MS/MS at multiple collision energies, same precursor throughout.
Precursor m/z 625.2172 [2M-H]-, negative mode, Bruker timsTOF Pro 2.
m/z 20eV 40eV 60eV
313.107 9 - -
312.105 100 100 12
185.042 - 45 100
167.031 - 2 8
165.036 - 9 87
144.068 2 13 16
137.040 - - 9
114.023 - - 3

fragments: 312.105 C15H16F2NO4-; 144.068 C6H10NO3-
formula: C15H17F2NO4
smiles: O=C(O)CC1CN(C(=O)CCc2cc(F)ccc2F)CCO1
